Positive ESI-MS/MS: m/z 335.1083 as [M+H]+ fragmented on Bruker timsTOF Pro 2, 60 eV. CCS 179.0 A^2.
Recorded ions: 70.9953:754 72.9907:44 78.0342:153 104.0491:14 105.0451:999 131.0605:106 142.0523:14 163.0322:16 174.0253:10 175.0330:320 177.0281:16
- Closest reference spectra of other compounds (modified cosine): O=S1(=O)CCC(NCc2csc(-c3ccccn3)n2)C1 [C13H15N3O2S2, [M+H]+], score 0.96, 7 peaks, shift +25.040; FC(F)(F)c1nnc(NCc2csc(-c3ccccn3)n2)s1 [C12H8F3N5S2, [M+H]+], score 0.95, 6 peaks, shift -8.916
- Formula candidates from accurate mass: C17H14N6S (+2.9 ppm), C8H18Cl2F2N8 (+3.2 ppm), C11H22ClF2N2O3P (-4.3 ppm), C9H13ClF2N10 (+8.7 ppm); 86 CHNOPSFCl formulas within 10 ppm
- From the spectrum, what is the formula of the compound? C17H14N6S
- Elemental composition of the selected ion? C17H15N6S+
- Which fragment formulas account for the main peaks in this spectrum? 175.0330 C9H7N2S+; 78.0342 C5H4N+
- Sum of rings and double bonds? 14
- Canonical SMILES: s1cc(CNc2nncn2-c2ccccc2)nc1-c1ccccn1
